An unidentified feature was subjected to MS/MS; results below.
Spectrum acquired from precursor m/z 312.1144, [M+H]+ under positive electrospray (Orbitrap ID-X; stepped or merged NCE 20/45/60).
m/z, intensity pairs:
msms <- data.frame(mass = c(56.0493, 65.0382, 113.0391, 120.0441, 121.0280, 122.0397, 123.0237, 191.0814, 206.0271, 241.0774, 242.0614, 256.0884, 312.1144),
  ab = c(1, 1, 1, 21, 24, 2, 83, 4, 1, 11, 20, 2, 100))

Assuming [M+H]+, what neutral mass results? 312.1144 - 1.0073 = 311.1071 Da.
Neutral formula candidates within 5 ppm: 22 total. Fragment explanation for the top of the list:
C8H16F2N7O2P 0.0 ppm, 99%
C17H14FN3O2 +0.4 ppm, 100%
C18H18NO2P -1.3 ppm, 85%
C14H15F2N3O3 -3.3 ppm, 80%
C17H14FN3O2 accounts for the largest share of fragment intensity and is selected (+0.4 ppm, RDBE 12).
My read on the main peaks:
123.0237 C7H4FO+, loss of C10H11N3O
120.0441 C7H6NO+, loss of C10H9FN2O
Fragment-to-structure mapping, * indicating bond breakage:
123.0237 *C(=O)c1ccc(F)cc1
Solution: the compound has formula C17H14FN3O2 and SMILES CCc1nnc(-c2ccc(NC(=O)c3ccc(F)cc3)cc2)o1.
